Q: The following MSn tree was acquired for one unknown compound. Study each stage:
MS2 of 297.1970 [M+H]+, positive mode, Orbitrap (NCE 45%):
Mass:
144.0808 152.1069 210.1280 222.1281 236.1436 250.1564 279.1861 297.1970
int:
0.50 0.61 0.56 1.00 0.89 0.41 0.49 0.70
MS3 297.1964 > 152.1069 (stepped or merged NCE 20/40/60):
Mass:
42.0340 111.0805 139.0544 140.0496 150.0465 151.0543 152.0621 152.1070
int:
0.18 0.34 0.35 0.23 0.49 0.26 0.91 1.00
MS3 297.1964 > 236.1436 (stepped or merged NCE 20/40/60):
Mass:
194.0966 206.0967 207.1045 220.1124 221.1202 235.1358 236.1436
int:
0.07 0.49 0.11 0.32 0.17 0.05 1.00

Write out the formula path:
C19H25N2O+ -(C10H11N)-> C9H14NO+
C19H25N2O+ -(C2H7NO)-> C17H18N+
{"formula": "C19H24N2O", "np_class": "Alkaloids > Tryptophan alkaloids > Aspidosperma type", "name": "14-Isoeburnamine", "smiles": "CCC12CCCN3CCc4c(n(c5ccccc45)C(O)C1)C32", "main_family": "Apocynaceae"}
